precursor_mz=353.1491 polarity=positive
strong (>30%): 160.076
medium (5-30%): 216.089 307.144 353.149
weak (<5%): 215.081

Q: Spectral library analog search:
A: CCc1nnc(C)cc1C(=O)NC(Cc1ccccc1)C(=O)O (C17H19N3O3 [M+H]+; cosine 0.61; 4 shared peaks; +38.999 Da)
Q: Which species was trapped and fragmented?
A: [M+H]+
Q: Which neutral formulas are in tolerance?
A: C8H20F4N8OS (+0.4 ppm), C12H24N4O6S (+0.5 ppm), C12H21F5N2O4 (-0.9 ppm), C20H20N2O4 (-1.4 ppm), C10H24ClF3N6S (-1.6 ppm); 37 CHNOPSFCl formulas within 5 ppm
Q: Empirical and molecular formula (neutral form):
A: C20H20N2O4
Q: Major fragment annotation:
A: 307.144 C19H19N2O2+, 216.089 C12H12N2O2+, 160.076 C10H10NO+
Q: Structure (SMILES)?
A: COc1ccc2c(ccn2CC(=O)NC(Cc2ccccc2)C(=O)O)c1
Q: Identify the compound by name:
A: (2S)-2-))2-(5-methoxyindol-1-yl)acetyl(amino(-3-phenylpropanoic acid
Q: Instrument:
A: Orbitrap ID-X
Q: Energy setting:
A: NCE 20%
